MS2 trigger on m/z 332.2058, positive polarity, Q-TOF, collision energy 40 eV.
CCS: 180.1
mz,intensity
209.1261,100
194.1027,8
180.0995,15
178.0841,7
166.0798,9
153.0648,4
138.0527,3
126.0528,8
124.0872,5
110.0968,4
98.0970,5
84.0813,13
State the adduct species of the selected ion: [M+H]+. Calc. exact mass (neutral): 331.1984. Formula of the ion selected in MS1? C15H25F3N5+. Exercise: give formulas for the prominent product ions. 209.1261 C9H16F3N2+, 194.1027 C8H13F3N2+, 180.0995 C8H13F3N+, 126.0528 C4H7F3N+, 84.0813 C5H10N+. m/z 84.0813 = C5H10N+. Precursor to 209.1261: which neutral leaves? C6H9N3. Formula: C15H24F3N5. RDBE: 5. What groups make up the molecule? tertiary amine; piperazine; trifluoromethyl. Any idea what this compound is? 1-[(5-cyclopropyl-4-methyl-4H-1,2,4-triazol-3-yl)methyl]-2,2-dimethyl-4-(2,2,2-trifluoroethyl)piperazine. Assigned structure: Cn1c(CN2CCN(CC(F)(F)F)CC2(C)C)nnc1C1CC1.
